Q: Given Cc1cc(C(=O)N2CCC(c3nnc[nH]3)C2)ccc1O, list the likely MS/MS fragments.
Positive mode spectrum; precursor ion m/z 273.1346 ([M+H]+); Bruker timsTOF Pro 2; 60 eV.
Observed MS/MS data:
strong (>30%): 77.039 [C6H5+] 135.046 [C8H7O2+] 110.072 [C5H8N3+] 79.055 [C6H7+] 107.050 [C7H7O+]
medium (5-30%): 139.098 [C6H11N4+] 82.040 [C3H4N3+]
weak (<5%): 137.083 [C6H9N4+]
